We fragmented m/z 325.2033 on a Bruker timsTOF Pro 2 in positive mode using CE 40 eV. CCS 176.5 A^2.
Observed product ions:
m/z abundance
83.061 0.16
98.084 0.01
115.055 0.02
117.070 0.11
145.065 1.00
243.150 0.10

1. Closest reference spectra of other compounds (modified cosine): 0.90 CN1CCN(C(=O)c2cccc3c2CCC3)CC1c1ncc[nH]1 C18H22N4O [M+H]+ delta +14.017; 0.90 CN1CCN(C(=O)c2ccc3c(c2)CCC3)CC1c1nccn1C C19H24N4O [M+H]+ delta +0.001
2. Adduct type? [M+H]+
3. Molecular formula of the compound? C19H24N4O
4. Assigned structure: C1C(c2nccn2C)N(C)CCN1C(=O)c1cccc2c1CCC2
